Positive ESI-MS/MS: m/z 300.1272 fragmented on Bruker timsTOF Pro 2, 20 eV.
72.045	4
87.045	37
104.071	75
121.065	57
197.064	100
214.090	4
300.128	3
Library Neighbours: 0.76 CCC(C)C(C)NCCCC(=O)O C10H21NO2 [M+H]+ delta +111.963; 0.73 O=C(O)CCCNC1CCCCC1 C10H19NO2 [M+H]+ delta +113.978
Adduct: [M+H]+
Candidate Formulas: C14H21NO4S (+2.7 ppm), C10H20F2N3O3P (-3.7 ppm), C8H22N5O3PS (+6.1 ppm); 27 CHNOPSFCl formulas within 10 ppm
Formula: C14H21NO4S
Precursor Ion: C14H22NO4S+
Smiles: CCS(=O)(=O)c1ccc(C(C)NC(=O)CCOC)cc1
